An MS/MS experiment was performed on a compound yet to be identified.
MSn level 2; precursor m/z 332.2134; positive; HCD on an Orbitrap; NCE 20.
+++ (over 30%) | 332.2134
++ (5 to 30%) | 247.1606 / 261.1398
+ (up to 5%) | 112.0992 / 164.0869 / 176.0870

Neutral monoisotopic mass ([M+H]+): 332.2134 - 1.0073 = 331.2061 Da
Only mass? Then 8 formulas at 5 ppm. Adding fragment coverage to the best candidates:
C19H26FN3O +0.4 ppm, 100%
C11H28ClF2N7 -0.5 ppm, 21%
C9H24F3N9O +1.6 ppm, 100%
C21H30ClN -1.7 ppm, 21%
C22H25N3 +3.9 ppm, 12%
Spectrum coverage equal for C19H26FN3O and C9H24F3N9O. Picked C19H26FN3O, +0.4 ppm, RDBE 8.
Explaining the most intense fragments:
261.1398 C15H18FN2O+, loss of pyrrolidine (C4H9N)
247.1606 C15H20FN2+, loss of C4H7NO
Verdict: O=C(NC1CC1)C(c1ccc(F)cc1)N1CCC(N2CCCC2)C1 (formula C19H26FN3O).
